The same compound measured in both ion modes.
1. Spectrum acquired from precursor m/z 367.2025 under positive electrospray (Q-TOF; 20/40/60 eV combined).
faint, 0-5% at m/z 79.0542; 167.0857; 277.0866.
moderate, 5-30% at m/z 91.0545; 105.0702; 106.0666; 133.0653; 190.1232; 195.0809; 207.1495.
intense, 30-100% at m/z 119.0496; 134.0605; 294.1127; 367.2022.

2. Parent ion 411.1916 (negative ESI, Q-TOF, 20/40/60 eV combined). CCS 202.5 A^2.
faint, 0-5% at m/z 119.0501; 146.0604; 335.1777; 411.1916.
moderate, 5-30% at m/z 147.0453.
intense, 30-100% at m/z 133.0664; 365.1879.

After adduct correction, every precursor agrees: 366.1952 from 367.2025 as [M+H]+, 366.1934 from 411.1916 as [M+HCOO]-.
1. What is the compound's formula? C22H26N2O3
2. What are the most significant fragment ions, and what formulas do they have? from the [M+H]+ precursor, 294.1127 C18H16NO3+, 207.1495 C12H19N2O+, 134.0605 C8H8NO+, 119.0496 C8H7O+, 91.0545 C7H7+
3. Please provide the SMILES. c1cccc2c1OCC(C(=O)NCc1cccc(C(=O)NC(C)CC)c1)C2
